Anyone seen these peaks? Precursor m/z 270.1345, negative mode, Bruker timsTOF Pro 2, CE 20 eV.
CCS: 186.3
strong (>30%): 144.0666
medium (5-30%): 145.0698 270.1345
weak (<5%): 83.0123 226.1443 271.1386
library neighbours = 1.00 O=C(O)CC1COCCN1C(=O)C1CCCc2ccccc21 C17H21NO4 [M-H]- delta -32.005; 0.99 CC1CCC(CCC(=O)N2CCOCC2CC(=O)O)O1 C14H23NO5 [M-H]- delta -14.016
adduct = [M-H]-
candidate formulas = C13H21NO5 (-0.7 ppm), C9H17F4N5 (-0.9 ppm), C14H25NS2 (-3.9 ppm), C14H17N5O (-5.7 ppm); 15 CHNOPSFCl formulas within 10 ppm
formula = C13H21NO5
fragments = 144.0666 C6H10NO3-
groups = carboxylic acid; amide; morpholine
smiles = O=C(O)CC1COCCN1C(=O)CC1CCCCO1
